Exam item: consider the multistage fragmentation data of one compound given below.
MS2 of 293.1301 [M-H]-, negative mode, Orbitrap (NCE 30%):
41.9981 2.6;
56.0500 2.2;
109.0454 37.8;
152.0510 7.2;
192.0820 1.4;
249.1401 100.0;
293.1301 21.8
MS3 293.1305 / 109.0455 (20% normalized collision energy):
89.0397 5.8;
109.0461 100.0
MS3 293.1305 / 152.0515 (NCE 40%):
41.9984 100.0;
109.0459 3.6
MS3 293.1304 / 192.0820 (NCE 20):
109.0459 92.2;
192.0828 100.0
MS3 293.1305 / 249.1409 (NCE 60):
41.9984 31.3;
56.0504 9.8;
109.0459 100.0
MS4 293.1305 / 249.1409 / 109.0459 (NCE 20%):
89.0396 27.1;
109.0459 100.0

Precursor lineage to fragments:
C15H18FN2O3-, minus C8H12N2O3 gives C7H6F-
C15H18FN2O3-, minus C7H11NO2 gives C8H7FNO-
C15H18FN2O3-, minus CO2 gives C14H18FN2O-, minus C7H12N2O gives C7H6F-
Which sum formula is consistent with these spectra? C15H19FN2O3
Structure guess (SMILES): Cc1cc(C(=O)N2CCCN(CC(=O)O)CC2)ccc1F
